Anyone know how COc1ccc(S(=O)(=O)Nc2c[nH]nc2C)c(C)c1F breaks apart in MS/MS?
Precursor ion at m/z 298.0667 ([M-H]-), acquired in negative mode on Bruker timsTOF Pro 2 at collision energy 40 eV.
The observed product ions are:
<5%:
187.9938, 169.9844
5-30%:
218.0735, 203.0177, 198.0671, 189.0020, 166.0676, 140.0278, 125.0409, 119.0505, 104.0260, 91.0543
>30%:
152.0518, 150.0358, 139.0566, 124.0334
